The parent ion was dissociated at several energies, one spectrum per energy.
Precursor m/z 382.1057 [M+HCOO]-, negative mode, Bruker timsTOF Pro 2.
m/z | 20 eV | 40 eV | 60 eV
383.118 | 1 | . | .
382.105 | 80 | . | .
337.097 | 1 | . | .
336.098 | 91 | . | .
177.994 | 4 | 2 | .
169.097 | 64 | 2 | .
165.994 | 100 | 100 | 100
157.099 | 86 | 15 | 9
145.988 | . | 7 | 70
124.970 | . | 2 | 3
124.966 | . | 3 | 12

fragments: 336.098 C13H17F3N3O2S-, 169.097 C8H13N2O2-, 165.994 C5H3F3NS-, 157.099 C7H13N2O2-, 145.988 C5H2F2NS-
formula: C13H18F3N3O2S
smiles: O=C(NCCc1nc(C(F)(F)F)cs1)NC1CCC(O)CC1
